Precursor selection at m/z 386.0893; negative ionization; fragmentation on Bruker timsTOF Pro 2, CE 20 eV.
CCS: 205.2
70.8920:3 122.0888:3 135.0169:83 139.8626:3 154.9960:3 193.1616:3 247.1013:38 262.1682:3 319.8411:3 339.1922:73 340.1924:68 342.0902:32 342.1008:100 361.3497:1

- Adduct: [M-H]-
- Neutral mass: 387.0961
- Determine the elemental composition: C17H17ClF3N3O2
- Exercise: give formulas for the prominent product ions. 342.1008 C16H16ClF3N3-; 135.0169 C4H2F3N2-
- What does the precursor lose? CO2 (carbon dioxide) to 342.1008
- SMILES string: O=C(O)c1cccc(CN2CCC(n3ccc(C(F)(F)F)n3)CC2)c1Cl
